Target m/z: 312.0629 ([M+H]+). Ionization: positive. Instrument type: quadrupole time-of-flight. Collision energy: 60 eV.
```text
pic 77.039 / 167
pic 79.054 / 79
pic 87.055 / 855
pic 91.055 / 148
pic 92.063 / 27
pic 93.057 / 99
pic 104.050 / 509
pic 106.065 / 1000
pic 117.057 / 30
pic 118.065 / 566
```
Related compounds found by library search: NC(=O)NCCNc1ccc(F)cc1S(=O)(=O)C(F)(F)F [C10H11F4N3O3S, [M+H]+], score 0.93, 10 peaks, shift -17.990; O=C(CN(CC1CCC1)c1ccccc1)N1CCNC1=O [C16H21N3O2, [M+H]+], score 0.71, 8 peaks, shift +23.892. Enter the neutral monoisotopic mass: 311.0551. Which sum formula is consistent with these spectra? C10H12F3N3O3S. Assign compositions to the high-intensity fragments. 118.065 C8H8N+, 106.065 C7H8N+, 87.055 C3H7N2O+. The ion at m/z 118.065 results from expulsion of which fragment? C2H5F3N2O3S. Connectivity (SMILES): NC(=O)NCCNc1ccccc1S(=O)(=O)C(F)(F)F. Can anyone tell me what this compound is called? {2-[(2-trifluoromethanesulfonylphenyl)amino]ethyl}urea.
